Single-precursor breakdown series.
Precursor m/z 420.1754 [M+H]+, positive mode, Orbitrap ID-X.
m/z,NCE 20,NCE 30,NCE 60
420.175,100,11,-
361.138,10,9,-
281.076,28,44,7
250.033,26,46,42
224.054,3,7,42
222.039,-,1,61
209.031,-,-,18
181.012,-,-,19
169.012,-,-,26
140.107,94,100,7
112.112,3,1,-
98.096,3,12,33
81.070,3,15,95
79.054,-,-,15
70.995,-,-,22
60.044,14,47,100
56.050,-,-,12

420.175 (C21H27FN3O3S+) is most intense at low collision energy but is overtaken by 60.044 (C2H6NO+) at high collision energy.
FRAGMENTS: 361.138 C19H22FN2O2S+; 281.076 C13H14FN2O2S+; 250.033 C12H9FNO2S+; 224.054 C11H11FNOS+; 222.039 C11H9FNOS+; 209.031 C10H8FNOS+; 140.107 C8H14NO+; 98.096 C6H12N+
FORMULA: C21H26FN3O3S
SMILES: COc1ccc(-c2nc(C)c(C(=O)N(C)C3CCC(NC(C)=O)CC3)s2)c(F)c1
